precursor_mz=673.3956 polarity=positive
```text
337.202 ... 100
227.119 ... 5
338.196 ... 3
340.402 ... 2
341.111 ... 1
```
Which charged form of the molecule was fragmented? [2M+H]+. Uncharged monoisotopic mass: 336.1950. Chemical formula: C20H24N4O. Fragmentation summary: 337.202 C20H25N4O+, 227.119 C14H15N2O+. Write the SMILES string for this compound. N1(C(=O)c2ccc3cc[nH]c3c2)CCCC(n2ccnc2C(C)C)C1. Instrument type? Bruker timsTOF Pro 2. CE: 40 eV. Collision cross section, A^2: 260.8.
